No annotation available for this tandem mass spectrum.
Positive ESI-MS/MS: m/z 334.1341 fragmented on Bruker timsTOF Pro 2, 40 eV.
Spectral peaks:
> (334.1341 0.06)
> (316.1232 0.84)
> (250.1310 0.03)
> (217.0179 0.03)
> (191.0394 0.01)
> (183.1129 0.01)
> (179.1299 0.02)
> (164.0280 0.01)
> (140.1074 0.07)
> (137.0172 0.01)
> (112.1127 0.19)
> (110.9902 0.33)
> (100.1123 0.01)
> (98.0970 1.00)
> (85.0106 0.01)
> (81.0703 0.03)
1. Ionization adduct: [M+H]+
2. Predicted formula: C15H19N5O2S
3. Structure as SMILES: O=C(Nc1ncn(CC(=O)N2CCCCCC2)n1)c1cccs1
